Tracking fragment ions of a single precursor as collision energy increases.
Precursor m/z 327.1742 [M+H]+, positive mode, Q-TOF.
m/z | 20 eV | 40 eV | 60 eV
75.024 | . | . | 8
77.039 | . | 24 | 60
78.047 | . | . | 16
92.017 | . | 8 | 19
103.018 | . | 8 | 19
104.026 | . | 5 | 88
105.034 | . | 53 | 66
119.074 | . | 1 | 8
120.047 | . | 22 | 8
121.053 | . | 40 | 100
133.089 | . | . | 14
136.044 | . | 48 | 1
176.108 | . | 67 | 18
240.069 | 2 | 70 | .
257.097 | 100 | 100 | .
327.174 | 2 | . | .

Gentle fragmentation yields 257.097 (C11H17N2O3S+) as the main ion, while stronger fragmentation makes 121.053 (C7H7NO+) the main ion.
{"fragments": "257.097 C11H17N2O3S+, 240.069 C11H14NO3S+, 176.108 C11H14NO+, 136.044 C4H10NO2S+, 133.089 C9H11N+, 121.053 C7H7NO+, 120.047 C4H10NOS+, 105.034 C7H5O+", "formula": "C16H26N2O3S", "name": "4-(diethylsulfamoyl)-N-(2-methylbutan-2-yl)benzamide", "smiles": "CCN(CC)S(=O)(=O)c1ccc(C(=O)NC(C)(C)CC)cc1"}
